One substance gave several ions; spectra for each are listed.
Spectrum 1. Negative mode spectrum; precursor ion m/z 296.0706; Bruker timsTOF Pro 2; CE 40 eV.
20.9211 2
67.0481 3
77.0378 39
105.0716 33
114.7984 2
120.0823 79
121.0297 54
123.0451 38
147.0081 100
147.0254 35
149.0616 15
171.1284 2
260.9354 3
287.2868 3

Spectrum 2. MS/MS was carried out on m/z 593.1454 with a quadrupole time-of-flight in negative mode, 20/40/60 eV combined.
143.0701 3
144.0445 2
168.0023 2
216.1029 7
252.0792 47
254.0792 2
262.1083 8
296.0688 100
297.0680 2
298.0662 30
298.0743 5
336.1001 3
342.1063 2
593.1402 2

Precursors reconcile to 297.0779 from 296.0706 as [M-H]-, 297.0763 from 593.1454 as [2M-H]-.
Which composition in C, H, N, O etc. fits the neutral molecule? C14H16ClNO4. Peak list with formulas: from the [2M-H]- precursor, 296.0688 C14H15ClNO4-; 252.0792 C13H15ClNO2-; 216.1029 C13H14NO2-. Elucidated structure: CC(OCC1CC1)C(=O)Nc1ccc(Cl)c(C(=O)O)c1. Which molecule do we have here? 2-chloro-5-[2-(cyclopropylmethoxy)propanamido]benzoic acid.
